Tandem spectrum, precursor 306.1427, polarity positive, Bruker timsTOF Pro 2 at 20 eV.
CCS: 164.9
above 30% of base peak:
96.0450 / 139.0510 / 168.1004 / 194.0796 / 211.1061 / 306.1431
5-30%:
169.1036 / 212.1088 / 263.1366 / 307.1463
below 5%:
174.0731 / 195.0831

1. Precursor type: [M+H]+
2. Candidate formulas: C13H18F3N3O2 (+1.0 ppm), C15H22ClF2NO (-1.2 ppm), C16H20FN3S (-2.5 ppm), C16H17F2N3O (+4.8 ppm); 25 CHNOPSFCl formulas within 10 ppm
3. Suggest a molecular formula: C13H18F3N3O2
4. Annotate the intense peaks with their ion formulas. 211.1061 C8H14F3N2O+; 194.0796 C8H11F3NO+; 168.1004 C7H13F3N+
5. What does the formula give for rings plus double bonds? 5
6. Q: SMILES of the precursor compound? Cc1ocnc1CNC(=O)N1CCCC(CC(F)(F)F)C1
